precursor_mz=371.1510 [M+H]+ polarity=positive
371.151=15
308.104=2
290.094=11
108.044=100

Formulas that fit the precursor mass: C19H19FN4O3 (-1.1 ppm), C18H26O6S (-3.5 ppm), C9H20ClF5N8 (+4.8 ppm); 45 CHNOPSFCl formulas within 5 ppm. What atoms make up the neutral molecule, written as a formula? C19H19FN4O3. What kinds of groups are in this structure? amide; benzene ring; piperidine; pyrimidine; aryl fluoride. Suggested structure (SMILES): Cn1cccc1C(=O)N1CCC(n2c(=O)[nH]c3ccc(F)cc3c2=O)CC1. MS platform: Orbitrap ID-X. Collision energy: 20% (normalized).
